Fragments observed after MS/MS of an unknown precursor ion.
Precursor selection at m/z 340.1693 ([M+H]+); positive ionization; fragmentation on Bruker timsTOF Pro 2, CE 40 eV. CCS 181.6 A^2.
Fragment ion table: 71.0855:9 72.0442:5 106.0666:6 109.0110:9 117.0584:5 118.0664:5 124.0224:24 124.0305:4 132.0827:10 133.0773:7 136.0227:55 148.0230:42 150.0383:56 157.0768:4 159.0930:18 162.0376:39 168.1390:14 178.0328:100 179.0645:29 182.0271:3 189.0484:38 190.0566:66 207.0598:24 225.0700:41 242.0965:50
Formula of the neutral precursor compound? C16H25N3O3S
Enter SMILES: C1CN(c2ccccc2S(N)(=O)=O)CCN1C(=O)C(CC)CC
